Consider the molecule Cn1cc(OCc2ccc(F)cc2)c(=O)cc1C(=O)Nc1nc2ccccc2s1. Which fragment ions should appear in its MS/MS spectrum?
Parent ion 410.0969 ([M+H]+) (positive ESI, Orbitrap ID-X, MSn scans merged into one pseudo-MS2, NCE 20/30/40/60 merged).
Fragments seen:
tall	109.0446 [C7H6F+] 83.0291 410.0969 [C21H17FN3O3S+]
medium	57.0135 390.0905 [C21H16N3O3S+] 214.0863 [C13H12NO2+] 234.0925 [C13H13FNO2+] 108.0442 [C6H6NO+] 63.0229 59.0291
short	89.0385 [C7H5+] 260.0716 [C14H11FNO3+]
